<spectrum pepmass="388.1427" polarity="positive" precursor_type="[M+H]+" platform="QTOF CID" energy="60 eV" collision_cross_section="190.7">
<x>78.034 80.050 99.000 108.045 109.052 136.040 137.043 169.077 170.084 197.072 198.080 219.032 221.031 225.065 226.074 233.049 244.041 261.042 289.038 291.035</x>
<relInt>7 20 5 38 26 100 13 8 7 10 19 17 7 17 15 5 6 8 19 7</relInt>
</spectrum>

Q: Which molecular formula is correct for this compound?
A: C20H22ClN3O3
Q: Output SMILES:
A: Cn1ccc(C(=O)Nc2ccc(Cl)c(C(=O)NC3CCCCC3)c2)cc1=O
Q: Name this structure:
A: N-[4-chloro-3-(cyclohexylcarbamoyl)phenyl]-1-methyl-2-oxo-1,2-dihydropyridine-4-carboxamide
